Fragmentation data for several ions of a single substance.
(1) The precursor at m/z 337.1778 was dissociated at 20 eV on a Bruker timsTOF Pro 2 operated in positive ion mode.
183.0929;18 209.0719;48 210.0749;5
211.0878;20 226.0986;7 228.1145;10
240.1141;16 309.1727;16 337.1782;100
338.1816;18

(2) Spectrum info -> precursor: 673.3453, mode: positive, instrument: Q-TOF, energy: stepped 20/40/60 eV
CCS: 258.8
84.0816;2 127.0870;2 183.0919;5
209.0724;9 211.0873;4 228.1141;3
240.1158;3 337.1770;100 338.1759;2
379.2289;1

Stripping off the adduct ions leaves 336.1705 from 337.1778 as [M+H]+, 336.1690 from 673.3453 as [2M+H]+.
- Empirical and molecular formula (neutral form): C18H20N6O
- Canonical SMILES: Cc1c(C(=O)N2CCC(CN)C2)nnn1-c1cccc2ncccc12
